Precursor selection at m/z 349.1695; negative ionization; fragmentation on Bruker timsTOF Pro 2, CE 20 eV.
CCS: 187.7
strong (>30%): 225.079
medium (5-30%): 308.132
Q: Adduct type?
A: [M-H]-
Q: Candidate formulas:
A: C19H27ClN2O2 (+1.9 ppm), C17H32ClO3P (-2.8 ppm), C14H27ClF4N2O (+5.6 ppm), C16H28ClF5 (-9.1 ppm); 46 CHNOPSFCl formulas within 10 ppm
Q: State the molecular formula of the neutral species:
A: C19H27ClN2O2
Q: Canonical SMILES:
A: C=CCC1(O)CCN(C(C)C(=O)NC(C)c2ccc(Cl)cc2)CC1
